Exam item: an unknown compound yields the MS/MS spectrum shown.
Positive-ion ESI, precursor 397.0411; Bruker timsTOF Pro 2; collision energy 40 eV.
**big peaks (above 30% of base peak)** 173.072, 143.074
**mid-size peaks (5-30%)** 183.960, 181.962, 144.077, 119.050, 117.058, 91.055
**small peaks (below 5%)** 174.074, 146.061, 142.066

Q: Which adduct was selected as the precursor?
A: [M+H]+
Q: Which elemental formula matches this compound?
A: C17H13BrN6O
Q: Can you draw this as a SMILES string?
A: Cc1ccc(-c2nc(Cn3nnc(-c4ccc(Br)cc4)n3)no2)cc1
